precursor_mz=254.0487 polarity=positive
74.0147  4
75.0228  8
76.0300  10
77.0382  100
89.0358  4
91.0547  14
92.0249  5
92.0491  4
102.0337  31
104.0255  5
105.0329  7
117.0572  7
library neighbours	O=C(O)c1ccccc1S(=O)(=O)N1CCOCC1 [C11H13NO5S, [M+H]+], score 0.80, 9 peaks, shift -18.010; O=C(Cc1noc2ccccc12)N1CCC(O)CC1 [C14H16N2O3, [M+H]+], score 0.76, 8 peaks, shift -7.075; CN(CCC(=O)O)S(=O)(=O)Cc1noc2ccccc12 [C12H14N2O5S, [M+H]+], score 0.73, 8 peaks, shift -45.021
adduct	[M+H-CH3OH]+
formula	C12H15NO5S
fragments	105.0329 C7H5O+; 104.0255 C7H4O+; 92.0249 C6H4O+; 91.0547 C7H7+; 77.0382 C6H5+; 76.0300 C6H4+; 75.0228 C6H3+; 74.0147 C6H2+
rdbe	6
smiles	COC(=O)c1ccccc1S(=O)(=O)N1CCOCC1
instrument	Bruker timsTOF Pro 2
collision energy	60 eV
ccs	143.9
